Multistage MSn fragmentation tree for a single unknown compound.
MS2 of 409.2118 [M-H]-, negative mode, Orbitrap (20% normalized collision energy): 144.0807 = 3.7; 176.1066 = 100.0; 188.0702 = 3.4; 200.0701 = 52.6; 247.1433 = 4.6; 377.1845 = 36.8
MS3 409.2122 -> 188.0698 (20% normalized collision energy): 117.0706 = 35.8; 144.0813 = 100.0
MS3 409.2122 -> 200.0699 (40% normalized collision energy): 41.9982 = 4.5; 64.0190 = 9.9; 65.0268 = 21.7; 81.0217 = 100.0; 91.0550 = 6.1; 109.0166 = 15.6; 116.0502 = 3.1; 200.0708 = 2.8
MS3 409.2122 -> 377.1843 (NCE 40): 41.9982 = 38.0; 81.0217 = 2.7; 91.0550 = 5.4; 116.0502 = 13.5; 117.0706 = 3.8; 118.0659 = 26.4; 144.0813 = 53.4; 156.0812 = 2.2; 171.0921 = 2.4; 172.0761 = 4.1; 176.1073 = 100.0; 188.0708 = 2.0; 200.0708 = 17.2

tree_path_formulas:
C24H29N2O4- -(CH4O)-> C23H25N2O3-
formula: C24H30N2O4
smiles: c1cc(C(C)(C)C)ccc1C(=O)NCCC(=O)NC(Cc1ccccc1)C(=O)OC
